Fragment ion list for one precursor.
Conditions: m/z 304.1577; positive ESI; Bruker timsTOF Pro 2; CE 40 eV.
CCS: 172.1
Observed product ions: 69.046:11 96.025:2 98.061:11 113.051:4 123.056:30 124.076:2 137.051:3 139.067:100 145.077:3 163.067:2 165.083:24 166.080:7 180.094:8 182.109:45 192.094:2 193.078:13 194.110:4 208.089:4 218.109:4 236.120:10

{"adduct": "[M+H]+", "formula": "C15H18FN5O", "smiles": "O=C(CCn1cccn1)N1CCN(c2ncccc2F)CC1"}
